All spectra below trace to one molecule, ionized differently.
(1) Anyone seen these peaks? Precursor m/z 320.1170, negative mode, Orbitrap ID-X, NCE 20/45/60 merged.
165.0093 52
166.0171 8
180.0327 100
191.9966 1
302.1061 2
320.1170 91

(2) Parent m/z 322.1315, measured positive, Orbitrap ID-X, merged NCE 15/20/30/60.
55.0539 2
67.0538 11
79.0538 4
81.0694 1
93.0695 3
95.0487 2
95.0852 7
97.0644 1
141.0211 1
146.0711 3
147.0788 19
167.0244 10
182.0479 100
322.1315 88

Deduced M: 321.1243 from 320.1170 as [M-H]-; 321.1242 from 322.1315 as [M+H]+.
Elemental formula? C16H20ClN3O2. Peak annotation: from the [M+H]+ precursor, 182.0479 C8H9ClN3+, 167.0244 C10H3N2O+, 147.0788 C8H9N3+, 95.0852 C7H11+, 67.0538 C5H7+. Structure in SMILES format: Cn1c(NC(=O)CCC2CCOCC2)nc2c(Cl)cccc21.
